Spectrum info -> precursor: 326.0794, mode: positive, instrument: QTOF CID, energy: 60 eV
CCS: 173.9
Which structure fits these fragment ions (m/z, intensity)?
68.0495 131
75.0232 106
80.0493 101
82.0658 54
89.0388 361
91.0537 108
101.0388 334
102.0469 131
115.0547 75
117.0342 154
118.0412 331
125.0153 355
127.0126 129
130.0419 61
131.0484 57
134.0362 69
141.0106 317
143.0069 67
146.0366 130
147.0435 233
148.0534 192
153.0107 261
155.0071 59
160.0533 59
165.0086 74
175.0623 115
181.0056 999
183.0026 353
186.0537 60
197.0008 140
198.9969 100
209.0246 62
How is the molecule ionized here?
[M+H]+
Chemical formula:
C15H16ClNO5
Predicted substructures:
phenol, alcohol, tertiary amine, benzene ring, pyrrolidine, aryl chloride
Predicted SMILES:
O=c1cc(CN2CC(O)CC2CO)c2cc(Cl)c(O)cc2o1
